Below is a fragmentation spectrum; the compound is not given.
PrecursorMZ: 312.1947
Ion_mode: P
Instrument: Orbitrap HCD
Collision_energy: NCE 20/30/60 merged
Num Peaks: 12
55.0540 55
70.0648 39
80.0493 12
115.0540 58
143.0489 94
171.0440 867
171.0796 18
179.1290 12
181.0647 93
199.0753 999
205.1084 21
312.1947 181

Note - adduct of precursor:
[M+H]+
Write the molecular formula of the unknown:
C20H25NO2
Key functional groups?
amide; benzene ring
Report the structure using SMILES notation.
CCOc1ccc2ccccc2c1C(=O)NC1CCCCCC1
